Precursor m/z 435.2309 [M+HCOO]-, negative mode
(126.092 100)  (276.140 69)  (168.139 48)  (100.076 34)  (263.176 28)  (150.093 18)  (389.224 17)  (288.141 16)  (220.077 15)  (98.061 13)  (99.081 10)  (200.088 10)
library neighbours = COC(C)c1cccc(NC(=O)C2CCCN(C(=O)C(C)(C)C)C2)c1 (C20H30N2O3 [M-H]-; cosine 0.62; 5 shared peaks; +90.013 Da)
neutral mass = 390.2319
candidate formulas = C17H34F4N2OS (-0.3 ppm), C22H31FN2O3 (+2.1 ppm), C11H31FN8O6 (-6.1 ppm), C20H39O3PS (-7.8 ppm); 44 CHNOPSFCl formulas within 10 ppm
formula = C22H31FN2O3
precursor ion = C23H32FN2O5-
fragments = 276.140 C16H19FNO2-; 263.176 C15H23N2O2-; 168.139 C10H18NO-; 126.092 C7H12NO-; 100.076 C5H10NO-
name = 1-(2,2-dimethylpropanoyl)-N-[4-(4-fluorophenyl)oxan-4-yl]piperidine-3-carboxamide
smiles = CC(C)(C)C(=O)N1CCCC(C(=O)NC2(c3ccc(F)cc3)CCOCC2)C1
instrument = Bruker timsTOF Pro 2
collision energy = 60 eV
ccs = 202.6
